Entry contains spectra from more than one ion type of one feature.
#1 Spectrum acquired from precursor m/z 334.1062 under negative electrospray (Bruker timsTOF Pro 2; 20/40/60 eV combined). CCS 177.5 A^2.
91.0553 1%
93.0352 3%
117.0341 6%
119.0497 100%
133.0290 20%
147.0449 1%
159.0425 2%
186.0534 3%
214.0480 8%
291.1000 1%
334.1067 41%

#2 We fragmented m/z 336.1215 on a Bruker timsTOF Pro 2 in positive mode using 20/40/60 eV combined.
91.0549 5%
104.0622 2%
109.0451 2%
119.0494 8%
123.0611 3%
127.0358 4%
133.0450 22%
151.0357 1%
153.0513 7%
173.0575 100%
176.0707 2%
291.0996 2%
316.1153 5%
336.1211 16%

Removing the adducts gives 335.1135 from 334.1062 as [M-H]-, 335.1142 from 336.1215 as [M+H]+.
Formula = C18H16F3NO2
Fragments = from the [M-H]- precursor, 214.0480 C10H7F3NO-; 186.0534 C9H7F3N-; 133.0290 C8H5O2-; 119.0497 C8H7O-; 117.0341 C8H5O-
Smiles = Cc1cc(C(F)(F)F)ccc1CNC(=O)C1COc2ccccc21
